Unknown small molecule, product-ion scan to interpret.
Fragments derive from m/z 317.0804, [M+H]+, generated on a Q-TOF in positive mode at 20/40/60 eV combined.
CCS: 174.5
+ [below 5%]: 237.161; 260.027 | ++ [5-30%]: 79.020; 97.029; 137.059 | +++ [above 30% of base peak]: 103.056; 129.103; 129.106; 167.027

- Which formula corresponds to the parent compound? C12H16N2O6S
- Tentative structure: C(=O)(NCc1ccc(C(=O)O)o1)C1CCCN1S(C)(=O)=O
- Structure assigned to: 5-{[(1-methanesulfonylpyrrolidin-2-yl)formamido]methyl}furan-2-carboxylic acid
